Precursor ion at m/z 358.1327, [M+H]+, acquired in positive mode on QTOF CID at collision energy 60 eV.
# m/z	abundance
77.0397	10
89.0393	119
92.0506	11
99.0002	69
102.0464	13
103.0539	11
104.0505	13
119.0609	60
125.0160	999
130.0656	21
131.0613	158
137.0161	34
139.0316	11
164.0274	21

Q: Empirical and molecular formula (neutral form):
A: C19H20ClN3O2
Q: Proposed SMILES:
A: O=C(Cn1cnc2ccccc21)N(CCCO)Cc1cccc(Cl)c1
